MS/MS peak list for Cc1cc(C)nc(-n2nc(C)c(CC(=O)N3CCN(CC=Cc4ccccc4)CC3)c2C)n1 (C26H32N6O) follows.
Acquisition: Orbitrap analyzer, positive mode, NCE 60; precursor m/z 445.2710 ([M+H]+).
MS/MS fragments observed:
91.0540:11[C7H7+] 115.0540:37[C9H7+] 117.0696:100[C9H9+] 174.1025:3[C10H12N3+] 175.1104:3[C10H13N3+] 215.1291:12[C12H15N4+] 243.1239:3[C13H15N4O+]
